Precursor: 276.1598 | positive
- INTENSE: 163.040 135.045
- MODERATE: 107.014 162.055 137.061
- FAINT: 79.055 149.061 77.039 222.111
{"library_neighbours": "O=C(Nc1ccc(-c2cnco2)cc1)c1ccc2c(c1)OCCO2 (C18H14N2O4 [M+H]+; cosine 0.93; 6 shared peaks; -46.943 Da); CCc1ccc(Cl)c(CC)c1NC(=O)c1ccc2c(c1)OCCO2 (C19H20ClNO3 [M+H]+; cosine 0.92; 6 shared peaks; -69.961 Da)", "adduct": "[M+H]+", "formula": "C16H21NO3", "smiles": "CCCN(CC1CC1)C(=O)c1ccc2c(c1)OCCO2", "instrument": "Bruker timsTOF Pro 2", "collision_energy": "40 eV", "ccs": "164.7"}
